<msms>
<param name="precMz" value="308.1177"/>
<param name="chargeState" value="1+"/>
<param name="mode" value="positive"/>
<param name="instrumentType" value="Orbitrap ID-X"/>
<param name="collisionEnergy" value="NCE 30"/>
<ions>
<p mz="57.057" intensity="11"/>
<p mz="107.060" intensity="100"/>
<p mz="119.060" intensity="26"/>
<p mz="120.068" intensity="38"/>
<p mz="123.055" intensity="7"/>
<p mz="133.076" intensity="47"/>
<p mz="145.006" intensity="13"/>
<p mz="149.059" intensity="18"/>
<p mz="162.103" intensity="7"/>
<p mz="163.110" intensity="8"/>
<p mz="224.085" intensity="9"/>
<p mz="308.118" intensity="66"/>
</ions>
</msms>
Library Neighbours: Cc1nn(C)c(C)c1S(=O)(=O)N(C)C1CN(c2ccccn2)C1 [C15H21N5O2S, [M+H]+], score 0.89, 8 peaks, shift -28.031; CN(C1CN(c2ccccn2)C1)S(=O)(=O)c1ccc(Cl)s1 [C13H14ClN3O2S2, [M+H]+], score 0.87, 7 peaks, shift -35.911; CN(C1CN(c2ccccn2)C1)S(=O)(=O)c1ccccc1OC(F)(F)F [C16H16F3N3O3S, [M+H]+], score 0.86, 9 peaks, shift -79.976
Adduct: [M+H]+
Formula: C13H17N5O2S
Precursor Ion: C13H18N5O2S+
Smiles: S(=O)(=O)(c1cnn(C)c1)N(C)C1CN(c2ccccn2)C1
